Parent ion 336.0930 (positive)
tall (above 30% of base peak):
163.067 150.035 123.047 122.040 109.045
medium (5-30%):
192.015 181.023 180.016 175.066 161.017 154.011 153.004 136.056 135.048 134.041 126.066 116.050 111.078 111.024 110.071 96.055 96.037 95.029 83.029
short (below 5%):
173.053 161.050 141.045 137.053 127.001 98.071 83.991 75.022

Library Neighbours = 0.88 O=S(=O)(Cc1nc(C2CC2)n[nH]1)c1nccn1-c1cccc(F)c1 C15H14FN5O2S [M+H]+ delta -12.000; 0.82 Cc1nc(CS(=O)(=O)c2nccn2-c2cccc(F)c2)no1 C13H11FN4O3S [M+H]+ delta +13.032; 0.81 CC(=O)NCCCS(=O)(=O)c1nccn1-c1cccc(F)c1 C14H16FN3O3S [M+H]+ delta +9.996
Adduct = [M+H]+
Formula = C14H14FN5O2S
Groups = sulfone; benzene ring; imidazole; aryl fluoride
Smiles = CCc1nc(CS(=O)(=O)c2nccn2-c2cccc(F)c2)n[nH]1
Instrument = Bruker timsTOF Pro 2
Collision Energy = 60 eV
Ccs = 173.0
